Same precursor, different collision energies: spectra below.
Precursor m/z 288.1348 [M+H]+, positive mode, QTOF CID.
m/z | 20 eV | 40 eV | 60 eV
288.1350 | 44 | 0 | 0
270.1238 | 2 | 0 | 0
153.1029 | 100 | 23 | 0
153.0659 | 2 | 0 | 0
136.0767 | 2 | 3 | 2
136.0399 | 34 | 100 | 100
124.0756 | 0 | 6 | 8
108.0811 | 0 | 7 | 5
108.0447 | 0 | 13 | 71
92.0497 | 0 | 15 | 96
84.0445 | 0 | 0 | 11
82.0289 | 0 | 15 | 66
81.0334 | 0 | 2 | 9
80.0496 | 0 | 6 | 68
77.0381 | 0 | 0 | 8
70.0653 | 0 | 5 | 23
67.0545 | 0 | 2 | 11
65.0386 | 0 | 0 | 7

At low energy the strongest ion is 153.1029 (C8H13N2O+), but at high energy 136.0399 (C7H6NO2+) outgrows it.
1. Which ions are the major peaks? 153.1029 C8H13N2O+, 136.0399 C7H6NO2+, 108.0447 C6H6NO+, 92.0497 C6H6N+, 84.0445 C4H6NO+, 82.0289 C4H4NO+, 80.0496 C5H6N+, 70.0653 C4H8N+
2. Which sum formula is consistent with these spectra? C15H17N3O3
3. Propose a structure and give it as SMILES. Cc1cc(C2CCCN2C(=O)c2cncc(C)c2O)on1
4. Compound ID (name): 3-methyl-5-[2-(3-methyl-1,2-oxazol-5-yl)pyrrolidine-1-carbonyl]pyridin-4-ol
